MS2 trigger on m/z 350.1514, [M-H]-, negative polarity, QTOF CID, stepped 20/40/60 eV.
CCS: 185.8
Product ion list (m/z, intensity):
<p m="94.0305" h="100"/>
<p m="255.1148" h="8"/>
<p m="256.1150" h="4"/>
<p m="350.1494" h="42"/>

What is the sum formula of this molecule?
C20H21N3O3
Proposed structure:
COC1CC(COc2cccnc2)N(C(=O)c2cccc(CC#N)c2)C1
